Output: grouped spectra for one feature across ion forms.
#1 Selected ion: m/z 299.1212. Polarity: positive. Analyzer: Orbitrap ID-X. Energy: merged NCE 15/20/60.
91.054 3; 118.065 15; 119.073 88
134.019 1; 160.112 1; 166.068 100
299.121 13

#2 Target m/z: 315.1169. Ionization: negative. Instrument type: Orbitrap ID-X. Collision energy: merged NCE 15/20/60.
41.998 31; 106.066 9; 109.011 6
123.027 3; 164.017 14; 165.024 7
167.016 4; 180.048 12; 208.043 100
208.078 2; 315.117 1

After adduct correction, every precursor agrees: 316.1245 from 299.1212 as [M+H-H2O]+, 316.1242 from 315.1169 as [M-H]-.
Formula	C17H20N2O2S
Fragments	from the [M-H]- precursor, 208.043 C10H10NO2S-; 180.048 C9H10NOS-; 164.017 C8H6NOS-; 106.066 C7H8N-; 41.998 CNO-
Smiles	CSc1ccc(C(O)CNC(=O)Nc2ccccc2C)cc1
